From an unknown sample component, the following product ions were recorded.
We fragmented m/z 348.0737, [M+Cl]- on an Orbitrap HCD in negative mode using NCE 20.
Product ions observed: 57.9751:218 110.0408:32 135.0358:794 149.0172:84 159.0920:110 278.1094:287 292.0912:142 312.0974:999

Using [M+Cl]-, the arithmetic 348.0737 - 34.9694 gives 313.1043 Da for M.
Q: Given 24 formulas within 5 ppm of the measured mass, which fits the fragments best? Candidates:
C9H12FN9O3 -1.3 ppm, 76%
C10H24N3O2PS2 -1.5 ppm, 93%
C14H14F3N3O2 +1.6 ppm, 87%
C17H16FN3S -1.9 ppm, 100%
The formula C17H16FN3S best accounts for the observed fragments, at -1.9 ppm and RDBE 11.
Consistent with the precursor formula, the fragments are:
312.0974 C17H15FN3S-, loss of hydrogen chloride (ClH)
292.0912 C17H14N3S-, loss of ClFH2
159.0920 C10H11N2-, loss of C7H5ClFNS
149.0172 C7H5N2S-, loss of C10H11ClFN
110.0408 C6H5FN-, loss of C11H11ClN2S
57.9751 CNS-, loss of C16H16ClFN2
With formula C17H16FN3S, the structure that explains the spectrum is Fc1ccccc1NC(=S)NCCc1c[nH]c2ccccc12.
